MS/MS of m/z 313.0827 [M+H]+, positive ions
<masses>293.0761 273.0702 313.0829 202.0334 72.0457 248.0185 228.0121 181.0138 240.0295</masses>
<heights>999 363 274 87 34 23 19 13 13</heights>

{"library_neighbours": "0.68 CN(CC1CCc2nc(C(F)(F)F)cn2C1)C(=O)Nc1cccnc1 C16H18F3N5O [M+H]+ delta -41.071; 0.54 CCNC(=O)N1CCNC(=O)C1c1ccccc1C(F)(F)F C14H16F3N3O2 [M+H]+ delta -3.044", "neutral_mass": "312.0744", "formula": "C14H14F2N2O2S", "fragments": "293.0761 C14H14FN2O2S+, 273.0702 C14H13N2O2S+, 72.0457 C3H6NO+", "smiles": "CN(C)C(=O)Cc1nc(-c2ccccc2OC(F)F)cs1", "instrument": "Bruker timsTOF Pro 2", "collision_energy": "20 eV", "ccs": "164.5"}
